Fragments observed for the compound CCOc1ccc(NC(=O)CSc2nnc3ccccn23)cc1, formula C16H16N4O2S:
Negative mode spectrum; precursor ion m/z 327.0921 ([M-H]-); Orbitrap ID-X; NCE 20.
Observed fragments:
150.012; 100 | 208.043; 45 | 190.007; 17 | 327.091; 16 | 179.004; 11 | 253.109; 11 | 164.028; 5 | 118.041; 5
